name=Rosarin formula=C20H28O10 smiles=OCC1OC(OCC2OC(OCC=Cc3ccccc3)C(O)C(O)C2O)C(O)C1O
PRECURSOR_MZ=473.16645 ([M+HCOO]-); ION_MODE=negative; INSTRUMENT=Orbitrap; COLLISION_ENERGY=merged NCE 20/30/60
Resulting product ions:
**strong, 30-100%** 44.99788 [CHO2-] 59.01355 [C2H3O2-] 71.01358 [C3H3O2-] 89.02424 [C3H5O3-] 101.02424 [C4H5O3-] 125.02432 [C6H5O3-] 131.03493 [C5H7O4-] 149.04553 [C5H9O5-] 161.04554 [C6H9O5-] 293.08632 [C11H17O9-] 427.15845
**medium, 5-30%** 73.02920 [C3H5O2-] 85.02920 [C4H5O2-] 113.02433 [C5H5O3-] 143.03493 [C6H7O4-] 159.02997 [C6H7O5-]
